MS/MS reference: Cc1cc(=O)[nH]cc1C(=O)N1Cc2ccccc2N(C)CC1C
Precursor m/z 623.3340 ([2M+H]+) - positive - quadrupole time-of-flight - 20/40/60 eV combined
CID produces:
dominant (above 30% of base peak) | 312.1717
intermediate (5-30%) | 160.1107	193.0972
minor (below 5%) | 118.0680	165.0691	134.0981
